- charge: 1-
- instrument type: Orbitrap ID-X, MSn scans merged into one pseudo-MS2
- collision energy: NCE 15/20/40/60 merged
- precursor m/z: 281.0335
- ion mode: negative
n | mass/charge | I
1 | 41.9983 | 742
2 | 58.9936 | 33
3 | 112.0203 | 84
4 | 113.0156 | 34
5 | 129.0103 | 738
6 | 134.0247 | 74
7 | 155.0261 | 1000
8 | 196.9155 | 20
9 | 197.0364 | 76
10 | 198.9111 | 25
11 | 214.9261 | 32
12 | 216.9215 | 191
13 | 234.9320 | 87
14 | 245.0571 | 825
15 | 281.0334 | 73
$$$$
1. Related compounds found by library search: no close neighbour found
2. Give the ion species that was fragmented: [M+Cl]-
3. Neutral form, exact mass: 246.0652
4. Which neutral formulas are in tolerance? C8H14F3O3P (+3.4 ppm), C6H16Cl2N4O2 (-3.8 ppm), C9H11FN2O5 (-4.5 ppm); 10 CHNOPSFCl formulas within 5 ppm
5. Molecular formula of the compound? C9H11FN2O5
6. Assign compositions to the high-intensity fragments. 245.0571 C9H10FN2O5-; 197.0364 C8H6FN2O3-; 155.0261 C6H4FN2O2-; 129.0103 C4H2FN2O2-; 113.0156 C4H2FN2O-; 41.9983 CNO-
7. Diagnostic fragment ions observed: 41.9983 = cyanate
8. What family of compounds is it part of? Pyrimidine 2-deoxyribonucleosides
9. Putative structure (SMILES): O=c1[nH]c(=O)n(C2CC(O)C(CO)O2)cc1F
10. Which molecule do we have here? floxuridine
